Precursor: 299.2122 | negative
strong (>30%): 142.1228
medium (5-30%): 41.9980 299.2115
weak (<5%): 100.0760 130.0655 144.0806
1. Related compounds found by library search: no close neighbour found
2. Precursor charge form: [M-H]-
3. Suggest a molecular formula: C19H28N2O
4. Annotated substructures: amide; benzene ring; indole
5. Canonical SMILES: CCCC(CCC)C(=O)NCCc1c[nH]c2ccc(C)cc12
6. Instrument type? Orbitrap ID-X
7. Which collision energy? NCE 45%
